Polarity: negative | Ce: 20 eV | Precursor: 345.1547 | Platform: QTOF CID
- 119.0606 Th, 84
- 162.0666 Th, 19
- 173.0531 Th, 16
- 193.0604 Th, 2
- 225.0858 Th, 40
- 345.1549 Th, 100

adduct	[M-H]-
formula	C15H21F3N4O2
smiles	COC1(C(F)(F)F)CCN(C(=O)NC2CCCc3cn[nH]c32)CC1
